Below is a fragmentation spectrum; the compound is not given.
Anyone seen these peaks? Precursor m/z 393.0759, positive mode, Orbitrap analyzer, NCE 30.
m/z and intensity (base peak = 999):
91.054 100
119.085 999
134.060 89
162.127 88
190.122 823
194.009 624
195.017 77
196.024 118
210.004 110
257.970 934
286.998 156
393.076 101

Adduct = [M+H]+
Formula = C18H20N2O2S3
Groups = sulfonamide, benzene ring, thiophene, thiazole
Smiles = Cc1ccc(C)c(CNS(=O)(=O)c2cc(-c3csc(C)n3)sc2C)c1
Name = N-[(2,5-dimethylphenyl)methyl]-2-methyl-5-(2-methyl-1,3-thiazol-4-yl)thiophene-3-sulfonamide
